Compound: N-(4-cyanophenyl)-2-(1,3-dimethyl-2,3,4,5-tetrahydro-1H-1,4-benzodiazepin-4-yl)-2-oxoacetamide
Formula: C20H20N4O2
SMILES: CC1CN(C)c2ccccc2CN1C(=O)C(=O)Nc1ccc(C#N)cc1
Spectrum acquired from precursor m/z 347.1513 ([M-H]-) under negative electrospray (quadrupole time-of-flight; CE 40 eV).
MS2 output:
# intense (> 30 %)
117.0459
# moderate (5–30 %)
143.0252 / 106.0664
# faint (≤ 5 %)
173.1088 / 116.0504
Collision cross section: 187.9
